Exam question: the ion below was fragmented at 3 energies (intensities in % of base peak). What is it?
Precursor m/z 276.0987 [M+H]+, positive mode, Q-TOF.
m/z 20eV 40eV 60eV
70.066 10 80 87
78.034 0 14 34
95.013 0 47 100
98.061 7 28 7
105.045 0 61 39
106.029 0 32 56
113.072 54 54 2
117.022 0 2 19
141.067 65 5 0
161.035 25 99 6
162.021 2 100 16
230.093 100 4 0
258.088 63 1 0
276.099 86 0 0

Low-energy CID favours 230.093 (C12H12N3O2+), whereas high-energy CID favours 95.013 (C5H3O2+).
Fragment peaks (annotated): 258.088 C13H12N3O3+, 230.093 C12H12N3O2+, 162.021 C8H4NO3+, 161.035 C8H5N2O2+, 141.067 C6H9N2O2+, 117.022 C7H3NO+, 113.072 C5H9N2O+, 106.029 C6H4NO+
Molecular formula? C13H13N3O4
Molecule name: 5-(furan-2-yl)-N-(2-oxopiperidin-3-yl)-1,2-oxazole-3-carboxamide
Candidate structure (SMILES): O=C(NC1CCCNC1=O)c1cc(-c2ccco2)on1
